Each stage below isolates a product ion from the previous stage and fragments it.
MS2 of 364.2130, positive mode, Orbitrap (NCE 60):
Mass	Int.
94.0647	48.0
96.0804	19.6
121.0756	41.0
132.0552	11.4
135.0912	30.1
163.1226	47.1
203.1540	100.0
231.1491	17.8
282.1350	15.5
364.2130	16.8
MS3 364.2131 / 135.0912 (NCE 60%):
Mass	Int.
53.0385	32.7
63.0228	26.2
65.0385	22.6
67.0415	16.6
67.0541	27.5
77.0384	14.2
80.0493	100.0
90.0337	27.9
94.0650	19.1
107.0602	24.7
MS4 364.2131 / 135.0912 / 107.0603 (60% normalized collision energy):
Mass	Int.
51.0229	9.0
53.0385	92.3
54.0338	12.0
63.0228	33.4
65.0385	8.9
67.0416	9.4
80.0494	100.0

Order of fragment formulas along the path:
C21H26N5O+, minus C13H15N3O gives C8H11N2+, minus C2H4 gives C6H7N2+
1. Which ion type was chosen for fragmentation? [M+H]+
2. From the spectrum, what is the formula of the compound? C21H25N5O
3. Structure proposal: O=C(Nc1ccc2[nH]ncc2c1)C1CCn2c(cnc2C2CCCCC2)C1
